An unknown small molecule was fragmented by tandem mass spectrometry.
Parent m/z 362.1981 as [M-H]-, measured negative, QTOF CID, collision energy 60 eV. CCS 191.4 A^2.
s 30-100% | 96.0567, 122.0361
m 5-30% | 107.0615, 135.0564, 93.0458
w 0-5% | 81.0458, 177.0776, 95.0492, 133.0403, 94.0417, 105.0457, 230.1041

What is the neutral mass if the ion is [M-H]-? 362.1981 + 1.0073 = 363.2054 Da.
Accurate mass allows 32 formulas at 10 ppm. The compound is C21H25N5O (-1.5 ppm, 12 rings plus double bonds).
Assign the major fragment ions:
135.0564 C7H7N2O-, loss of C14H17N3
122.0361 C5H4N3O-, loss of C16H20N2
107.0615 C6H7N2-, loss of C15H17N3O
96.0567 C4H6N3-, loss of C17H18N2O
93.0458 C5H5N2-, loss of C16H19N3O
Bond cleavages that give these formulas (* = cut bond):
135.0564 *C(=O)CCc1cncn1C
122.0361 *C(=O)Nc1c(C)cnn1*
107.0615 *CCc1cncn1C
96.0567 *Nc1c(C)cnn1*
The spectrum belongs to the C21H25N5O compound C1CCC(n2ncc(C)c2NC(=O)CCc2cncn2C)c2ccccc21.
